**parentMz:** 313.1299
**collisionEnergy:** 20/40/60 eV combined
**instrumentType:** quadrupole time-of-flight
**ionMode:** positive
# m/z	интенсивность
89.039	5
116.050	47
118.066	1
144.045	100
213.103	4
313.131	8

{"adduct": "[M+H]+", "formula": "C16H16N4O3", "smiles": "O=C(NC1COCC1Oc1cn[nH]c1)c1ccc2cc[nH]c2c1", "name": "N-[(3S,4S)-4-(1H-pyrazol-4-yloxy)oxolan-3-yl]-1H-indole-6-carboxamide"}
